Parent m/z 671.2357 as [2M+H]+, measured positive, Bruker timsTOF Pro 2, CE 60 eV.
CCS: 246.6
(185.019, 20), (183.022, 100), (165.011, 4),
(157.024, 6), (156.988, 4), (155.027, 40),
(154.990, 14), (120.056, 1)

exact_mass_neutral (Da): 335.1149. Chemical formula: C15H18ClN5O2. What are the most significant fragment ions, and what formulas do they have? 183.022 C9H8ClO2+, 165.011 C9H6ClO+, 155.027 C8H8ClO+, 154.990 C7H4ClO2+. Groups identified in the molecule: amide, benzene ring, piperidine, aryl chloride. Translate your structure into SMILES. CCOc1cc(Cl)ccc1C(=O)N1CCCC(c2nn[nH]n2)C1.
